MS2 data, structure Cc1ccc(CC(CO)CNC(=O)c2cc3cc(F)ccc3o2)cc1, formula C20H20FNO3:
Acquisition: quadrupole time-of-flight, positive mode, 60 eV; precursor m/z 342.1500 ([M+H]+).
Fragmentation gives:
163.019 (100, C9H4FO2+), 107.030 (90, C7H4F+), 105.070 (83), 130.078 (28), 129.070 (18, C10H9+), 79.055 (17, C6H7+), 77.039 (15, C6H5+), 115.055 (14), 103.055 (12, C8H7+), 128.063 (11), 117.070 (9, C9H9+), 145.102 (8, C11H13+)
CCS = 179.6
